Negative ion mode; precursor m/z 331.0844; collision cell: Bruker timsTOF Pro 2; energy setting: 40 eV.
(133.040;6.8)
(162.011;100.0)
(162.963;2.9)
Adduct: [M-H]-
Candidate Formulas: C14H17FO8 (+2.8 ppm), C17H17ClN2O3 (-3.3 ppm), C10H19F2N2O6P (-9.6 ppm); 78 CHNOPSFCl formulas within 10 ppm
Formula: C17H17ClN2O3
Rdbe: 10
Smiles: CC1CC(C(=O)O)CN(C(=O)c2ccc(Cl)c3cccnc23)C1
